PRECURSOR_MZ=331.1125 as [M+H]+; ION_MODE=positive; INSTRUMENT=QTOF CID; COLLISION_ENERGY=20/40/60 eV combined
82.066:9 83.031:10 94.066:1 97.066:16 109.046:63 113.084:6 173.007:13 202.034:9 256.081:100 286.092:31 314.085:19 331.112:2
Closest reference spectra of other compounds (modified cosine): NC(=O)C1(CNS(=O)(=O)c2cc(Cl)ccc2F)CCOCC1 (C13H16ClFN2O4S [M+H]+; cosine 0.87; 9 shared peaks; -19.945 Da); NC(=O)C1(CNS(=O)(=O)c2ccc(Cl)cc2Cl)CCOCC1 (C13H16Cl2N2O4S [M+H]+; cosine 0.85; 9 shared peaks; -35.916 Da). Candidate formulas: C14H19FN2O4S (+0.8 ppm), C13H21ClF2O5 (+2.0 ppm), C12H24FO5PS (-4.2 ppm); 71 CHNOPSFCl formulas within 10 ppm. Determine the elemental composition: C14H19FN2O4S. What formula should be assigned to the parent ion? C14H20FN2O4S+. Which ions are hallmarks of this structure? 109.046 = fluorobenzyl. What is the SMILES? c1(F)ccc(C)c(S(=O)(=O)NCC2(C(N)=O)CCOCC2)c1.
